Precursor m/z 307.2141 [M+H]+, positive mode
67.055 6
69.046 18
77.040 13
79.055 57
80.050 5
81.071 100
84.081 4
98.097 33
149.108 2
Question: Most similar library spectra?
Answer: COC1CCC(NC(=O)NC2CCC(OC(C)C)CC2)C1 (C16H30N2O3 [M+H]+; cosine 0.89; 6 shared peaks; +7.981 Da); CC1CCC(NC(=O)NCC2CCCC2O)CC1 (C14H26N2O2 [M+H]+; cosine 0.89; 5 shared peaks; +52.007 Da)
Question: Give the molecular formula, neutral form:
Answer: C16H26N4O2
Question: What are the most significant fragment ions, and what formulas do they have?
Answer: 98.097 C6H12N+, 81.071 C6H9+, 79.055 C6H7+, 77.040 C6H5+, 69.046 C3H5N2+
Question: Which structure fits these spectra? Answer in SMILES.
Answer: COC1CCC(NC(=O)NC2CCCCC2n2cccn2)C1
Question: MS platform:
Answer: Bruker timsTOF Pro 2
Question: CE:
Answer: 60 eV
